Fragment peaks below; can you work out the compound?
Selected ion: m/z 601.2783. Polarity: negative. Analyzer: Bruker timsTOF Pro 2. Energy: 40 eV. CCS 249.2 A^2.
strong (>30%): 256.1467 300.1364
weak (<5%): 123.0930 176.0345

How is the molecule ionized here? [2M-H]-
Key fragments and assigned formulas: 300.1364 C16H18N3O3-, 256.1467 C15H18N3O-
Which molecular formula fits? C16H19N3O3
Deduced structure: Cc1ccc(NC(=O)c2cc(C(C)C)nn2C)cc1C(=O)O
